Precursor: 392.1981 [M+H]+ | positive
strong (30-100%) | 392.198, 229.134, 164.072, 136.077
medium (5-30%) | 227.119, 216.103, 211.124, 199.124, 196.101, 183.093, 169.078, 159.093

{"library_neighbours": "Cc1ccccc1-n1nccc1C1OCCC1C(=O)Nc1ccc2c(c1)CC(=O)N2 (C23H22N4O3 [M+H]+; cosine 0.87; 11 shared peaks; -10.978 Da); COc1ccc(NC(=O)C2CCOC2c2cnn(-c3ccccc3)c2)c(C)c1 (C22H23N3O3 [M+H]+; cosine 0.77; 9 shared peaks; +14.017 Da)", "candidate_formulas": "C16H31ClN5O2P (+1.1 ppm), C23H25N3O3 (+3.1 ppm), C15H29N5O5S (+4.8 ppm); 77 CHNOPSFCl formulas within 10 ppm", "formula": "C23H25N3O3", "fragments": "229.134 C14H17N2O+; 211.124 C14H15N2+; 199.124 C13H15N2+; 183.093 C12H11N2+; 169.078 C11H9N2+; 164.072 C9H10NO2+; 159.093 C10H11N2+; 136.077 C8H10NO+", "smiles": "Cc1ccccc1-n1nccc1C1OCCC1C(=O)Nc1ccc(C)c(O)c1C", "instrument": "Bruker timsTOF Pro 2", "collision_energy": "40 eV", "ccs": "196.3"}
